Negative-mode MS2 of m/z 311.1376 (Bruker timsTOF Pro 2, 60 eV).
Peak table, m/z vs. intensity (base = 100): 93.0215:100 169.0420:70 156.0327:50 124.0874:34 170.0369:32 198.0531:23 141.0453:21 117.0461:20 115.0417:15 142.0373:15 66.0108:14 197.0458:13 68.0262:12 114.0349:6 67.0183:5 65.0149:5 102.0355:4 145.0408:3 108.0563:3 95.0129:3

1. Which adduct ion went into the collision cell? [M-H]-
2. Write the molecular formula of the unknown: C14H16N8O
3. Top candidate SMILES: CC(C)(C)n1cnc(C(=O)Nc2ccccc2-c2nn[nH]n2)n1
4. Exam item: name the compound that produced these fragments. 1-tert-butyl-N-[2-(2H-1,2,3,4-tetrazol-5-yl)phenyl]-1H-1,2,4-triazole-3-carboxamide
